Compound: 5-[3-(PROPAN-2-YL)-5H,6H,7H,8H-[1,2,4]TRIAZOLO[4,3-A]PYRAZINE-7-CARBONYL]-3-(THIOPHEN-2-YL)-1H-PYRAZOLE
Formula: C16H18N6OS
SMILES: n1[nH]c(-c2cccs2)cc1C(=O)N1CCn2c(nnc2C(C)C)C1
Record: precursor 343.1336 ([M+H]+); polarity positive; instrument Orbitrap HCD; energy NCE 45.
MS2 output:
> 79.0540   97
> 91.0540   499
> 99.0548   88
> 124.0860   50
> 129.0695   159
> 142.0971   67
> 157.1009   928
> 167.1289   961 "C8H15N4+"
> 177.0116   390 "C8H5N2OS+"
> 185.0385   52
> 195.0220   1000
> 343.1338   110 "C16H19N6OS+"
